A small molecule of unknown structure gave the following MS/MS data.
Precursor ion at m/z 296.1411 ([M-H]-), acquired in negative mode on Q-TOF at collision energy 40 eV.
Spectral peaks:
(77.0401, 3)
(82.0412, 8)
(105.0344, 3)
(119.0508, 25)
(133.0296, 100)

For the [M-H]- case the neutral comes to 296.1411 + 1.0073 = 297.1484 Da.
Only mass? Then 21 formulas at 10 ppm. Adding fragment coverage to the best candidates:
C10H19N9S -0.1 ppm, 100%
C14H20FN3O3 -1.7 ppm, 100%
C17H19N3O2 +2.2 ppm, 100%
C15H24NO3P -3.4 ppm, 100%
C12H20ClN7 +5.1 ppm, 100%
Candidates C17H19N3O2 and C10H19N9S explain the spectrum equally; C17H19N3O2 is correct (+2.2 ppm, RDBE 10).
Fragment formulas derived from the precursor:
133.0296 C8H5O2-, loss of C9H13N3
119.0508 C8H7O-, loss of C9H11N3O
82.0412 C3H4N3-, loss of C14H14O2
77.0401 C6H5-, loss of C11H13N3O2
Structure: CC(C1CC1)n1nccc1NC(=O)C1COc2ccccc21 (C17H19N3O2).
